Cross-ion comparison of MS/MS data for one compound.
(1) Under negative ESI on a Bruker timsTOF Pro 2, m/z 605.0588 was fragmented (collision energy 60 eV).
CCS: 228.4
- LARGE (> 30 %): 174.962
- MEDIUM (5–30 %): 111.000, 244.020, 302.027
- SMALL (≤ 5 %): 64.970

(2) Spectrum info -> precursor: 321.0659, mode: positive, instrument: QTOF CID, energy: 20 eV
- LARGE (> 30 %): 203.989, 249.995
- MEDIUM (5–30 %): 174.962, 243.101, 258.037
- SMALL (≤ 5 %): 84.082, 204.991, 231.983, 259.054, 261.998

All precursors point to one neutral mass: 303.0330 from 605.0588 as [2M-H]-; 303.0321 from 321.0659 as [M+NH4]+.
Question: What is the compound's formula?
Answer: C12H14ClNO4S
Question: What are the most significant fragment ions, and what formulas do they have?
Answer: from the [2M-H]- precursor, 244.020 C10H11ClNO2S-; 174.962 C6H4ClO2S-; 111.000 C6H4Cl-
Question: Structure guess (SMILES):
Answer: O=C(O)CN(CC1CC1)S(=O)(=O)c1cccc(Cl)c1
